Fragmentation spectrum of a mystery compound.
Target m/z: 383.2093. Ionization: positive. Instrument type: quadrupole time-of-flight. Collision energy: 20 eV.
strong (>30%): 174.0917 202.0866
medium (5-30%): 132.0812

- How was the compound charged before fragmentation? [M+H]+
- Monoisotopic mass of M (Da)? 382.2005
- What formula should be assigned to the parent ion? C21H27N4O3+
- Main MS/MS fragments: 202.0866 C12H12NO2+, 174.0917 C11H12NO+, 132.0812 C9H10N+
- What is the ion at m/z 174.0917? C11H12NO+
- Loss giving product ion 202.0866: C9H15N3O
- From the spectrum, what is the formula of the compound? C21H26N4O3
- Total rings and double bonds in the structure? 11
- Functional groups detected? amide, tertiary amine, benzene ring, piperazine
- Candidate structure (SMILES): CC(=O)N1Cc2ccccc2CC1C(=O)N1CCN(Cc2cc(C)no2)CC1
